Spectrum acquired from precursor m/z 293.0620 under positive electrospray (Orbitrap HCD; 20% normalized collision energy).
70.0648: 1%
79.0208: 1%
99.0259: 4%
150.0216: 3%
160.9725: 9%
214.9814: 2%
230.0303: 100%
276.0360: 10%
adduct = [M+NH4]+
formula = C10H13NO4S2
precursor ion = C10H17N2O4S2+
groups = carboxylic acid, sulfonamide, pyrrolidine, thiophene
smiles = Cc1ccc(S(=O)(=O)N2CCCC2C(=O)O)s1
